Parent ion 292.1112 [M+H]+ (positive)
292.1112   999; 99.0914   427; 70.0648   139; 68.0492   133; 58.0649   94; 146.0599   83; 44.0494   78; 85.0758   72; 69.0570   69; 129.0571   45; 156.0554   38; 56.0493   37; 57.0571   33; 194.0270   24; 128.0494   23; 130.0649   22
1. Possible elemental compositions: C14H17N3O2S (-0.8 ppm), C8H16F3N3O5 (-1.0 ppm), C11H15F2N3O4 (+3.0 ppm), C10H20ClF2NO4 (-3.3 ppm), C7H20ClFN5O2P (+4.1 ppm); 19 CHNOPSFCl formulas within 5 ppm
2. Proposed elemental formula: C14H17N3O2S
3. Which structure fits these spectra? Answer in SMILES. O=S(=O)(c1cccc2cnccc12)N1CCCNCC1
4. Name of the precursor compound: Fasudil
5. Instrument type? Orbitrap ID-X
6. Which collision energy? merged NCE 20/45/60
